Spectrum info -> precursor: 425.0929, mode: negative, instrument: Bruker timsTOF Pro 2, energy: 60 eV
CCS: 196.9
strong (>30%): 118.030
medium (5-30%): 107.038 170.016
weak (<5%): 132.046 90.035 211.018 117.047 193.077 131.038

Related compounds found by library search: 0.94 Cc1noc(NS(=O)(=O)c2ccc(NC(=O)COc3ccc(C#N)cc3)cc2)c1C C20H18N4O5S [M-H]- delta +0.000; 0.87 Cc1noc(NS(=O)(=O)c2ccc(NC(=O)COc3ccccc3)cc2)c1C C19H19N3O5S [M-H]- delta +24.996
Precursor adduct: [M-H]-
Molecule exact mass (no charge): 426.0998
Formulas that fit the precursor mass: C15H21F2N2O8P (-0.4 ppm), C14H17F3N4O8 (+0.8 ppm), C20H18N4O5S (+0.9 ppm), C27H19ClO3 (-4.9 ppm), C11H20ClF4N6O3P (+10.0 ppm); 278 CHNOPSFCl formulas within 10 ppm
Which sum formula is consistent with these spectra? C20H18N4O5S
Give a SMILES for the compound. Cc1noc(NS(=O)(=O)c2ccc(NC(=O)COc3ccccc3C#N)cc2)c1C
